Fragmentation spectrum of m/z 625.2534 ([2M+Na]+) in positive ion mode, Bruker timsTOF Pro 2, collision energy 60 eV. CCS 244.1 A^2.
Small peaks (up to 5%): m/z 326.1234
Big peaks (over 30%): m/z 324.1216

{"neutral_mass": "301.1314", "formula": "C17H19NO4"}
